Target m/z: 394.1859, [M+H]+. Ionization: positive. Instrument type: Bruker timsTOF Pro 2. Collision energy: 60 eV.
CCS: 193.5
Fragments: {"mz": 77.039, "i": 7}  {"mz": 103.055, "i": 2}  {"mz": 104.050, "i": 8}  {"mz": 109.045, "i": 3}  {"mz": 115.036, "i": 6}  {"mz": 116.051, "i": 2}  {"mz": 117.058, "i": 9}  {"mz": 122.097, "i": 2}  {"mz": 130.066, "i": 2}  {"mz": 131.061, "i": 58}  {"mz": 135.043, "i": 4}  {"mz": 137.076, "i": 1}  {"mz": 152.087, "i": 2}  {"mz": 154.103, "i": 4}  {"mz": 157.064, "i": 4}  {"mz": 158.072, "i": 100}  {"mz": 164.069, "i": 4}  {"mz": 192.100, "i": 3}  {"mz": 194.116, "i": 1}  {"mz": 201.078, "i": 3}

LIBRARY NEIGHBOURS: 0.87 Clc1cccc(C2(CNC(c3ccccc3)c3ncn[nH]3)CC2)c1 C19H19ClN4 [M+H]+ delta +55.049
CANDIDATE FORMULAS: C19H22F3N5O (+2.5 ppm), C15H30F3NO5S (-2.7 ppm), C24H27NO2S (+6.0 ppm), C10H26ClF2N9O3 (-7.4 ppm), C19H28ClN5S (+8.2 ppm); 83 CHNOPSFCl formulas within 10 ppm
FORMULA: C19H22F3N5O
PRECURSOR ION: C19H23F3N5O+
RDBE: 10
SMILES: O=C(NCc1ncnn1-c1ccccc1)N1CCC(C(F)(F)F)C2(CCC2)C1
